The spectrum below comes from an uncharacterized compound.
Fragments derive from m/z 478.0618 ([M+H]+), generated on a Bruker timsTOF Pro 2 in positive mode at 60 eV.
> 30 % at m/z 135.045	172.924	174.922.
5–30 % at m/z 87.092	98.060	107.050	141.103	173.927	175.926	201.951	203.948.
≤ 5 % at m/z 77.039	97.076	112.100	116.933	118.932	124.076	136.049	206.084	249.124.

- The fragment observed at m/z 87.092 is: C4H11N2+
- Formula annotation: C20H20BrN3O6
- How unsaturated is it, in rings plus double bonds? 12
- Write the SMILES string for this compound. C(NC(=O)c1ccc(Br)o1)C(=O)N1CCN(C(=O)C2COc3ccccc3O2)CC1
